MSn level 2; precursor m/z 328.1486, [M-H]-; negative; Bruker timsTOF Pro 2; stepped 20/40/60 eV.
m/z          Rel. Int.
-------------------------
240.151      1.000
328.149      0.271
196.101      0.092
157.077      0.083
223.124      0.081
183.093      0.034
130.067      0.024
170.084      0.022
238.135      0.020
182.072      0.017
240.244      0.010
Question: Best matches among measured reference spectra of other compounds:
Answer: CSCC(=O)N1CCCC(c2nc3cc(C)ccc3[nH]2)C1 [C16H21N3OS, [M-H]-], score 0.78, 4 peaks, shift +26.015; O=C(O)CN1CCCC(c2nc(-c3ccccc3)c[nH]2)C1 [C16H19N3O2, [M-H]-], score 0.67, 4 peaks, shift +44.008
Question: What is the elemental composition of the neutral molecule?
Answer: C18H23N3OS
Question: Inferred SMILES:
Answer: CSCC(=O)N1CCCCC1c1nc(-c2ccc(C)cc2)c[nH]1
